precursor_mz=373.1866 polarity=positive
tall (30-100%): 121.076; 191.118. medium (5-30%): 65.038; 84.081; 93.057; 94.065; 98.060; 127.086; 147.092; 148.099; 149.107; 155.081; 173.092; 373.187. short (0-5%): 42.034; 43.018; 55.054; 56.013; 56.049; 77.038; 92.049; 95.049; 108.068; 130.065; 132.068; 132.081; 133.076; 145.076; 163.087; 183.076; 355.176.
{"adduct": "[M+H]+", "formula": "C19H24N4O4", "fragments": "191.118 C11H15N2O+, 149.107 C9H13N2+, 148.099 C9H12N2+, 127.086 C6H11N2O+, 121.076 C7H9N2+", "smiles": "CCC1(C)NC(=O)N(CC(=O)Nc2ccc3c(c2)CCCN3C(C)=O)C1=O", "instrument": "Orbitrap ID-X, MSn scans merged into one pseudo-MS2", "collision_energy": "NCE 20/30/40/60 merged"}
